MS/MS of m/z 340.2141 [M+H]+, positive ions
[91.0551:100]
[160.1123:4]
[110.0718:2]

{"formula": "C19H25N5O", "name": "1-benzyl-N-methyl-N-({5H,6H,7H-pyrrolo[2,1-c][1,2,4]triazol-3-yl}methyl)pyrrolidine-2-carboxamide", "smiles": "CN(Cc1nnc2n1CCC2)C(=O)C1CCCN1Cc1ccccc1", "instrument": "Bruker timsTOF Pro 2", "collision_energy": "60 eV", "ccs": "180.1"}
